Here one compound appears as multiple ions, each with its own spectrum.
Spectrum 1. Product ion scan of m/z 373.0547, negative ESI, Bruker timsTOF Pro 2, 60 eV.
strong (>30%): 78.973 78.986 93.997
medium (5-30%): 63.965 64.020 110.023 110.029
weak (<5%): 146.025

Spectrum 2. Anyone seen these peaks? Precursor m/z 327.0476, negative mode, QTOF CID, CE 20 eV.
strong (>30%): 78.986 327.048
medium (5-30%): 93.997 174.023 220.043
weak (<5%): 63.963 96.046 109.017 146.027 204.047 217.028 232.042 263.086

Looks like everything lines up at 328.0565 from 373.0547 as [M+HCOO]-; 328.0549 from 327.0476 as [M-H]- neutral.
1. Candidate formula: C13H16N2O4S2
2. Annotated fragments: from the [M-H]- precursor, 220.043 C11H10NO2S-, 174.023 C6H8NO3S-, 109.017 C5H3NO2-, 93.997 CH4NO2S-, 78.986 CH3O2S-
3. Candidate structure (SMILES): Cc1ccc(CNC(=O)c2ccc(CNS(C)(=O)=O)o2)s1
4. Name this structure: 5-(methanesulfonamidomethyl)-N-[(5-methylthiophen-2-yl)methyl]furan-2-carboxamide
